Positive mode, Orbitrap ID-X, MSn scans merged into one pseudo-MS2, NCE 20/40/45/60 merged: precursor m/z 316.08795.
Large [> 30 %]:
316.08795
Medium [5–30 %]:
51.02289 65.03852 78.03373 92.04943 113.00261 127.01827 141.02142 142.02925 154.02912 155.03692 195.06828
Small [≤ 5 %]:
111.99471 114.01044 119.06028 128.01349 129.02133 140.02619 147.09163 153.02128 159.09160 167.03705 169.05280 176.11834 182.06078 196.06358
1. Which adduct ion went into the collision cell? [M+H]+
2. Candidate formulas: C13H18ClN3O2S (-0.5 ppm), C12H20Cl2FNO3 (+0.8 ppm), C9H8F3N9O (+0.9 ppm), C9H17NO11 (+1.6 ppm), C8H13ClF3N7O (-4.9 ppm); 29 CHNOPSFCl formulas within 5 ppm
3. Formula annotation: C13H18ClN3O2S
4. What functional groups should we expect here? sulfonamide, pyridine, piperidine, aryl chloride
5. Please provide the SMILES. C1C(NS(=O)(=O)C2CC2)CCCN1c1ccncc1Cl
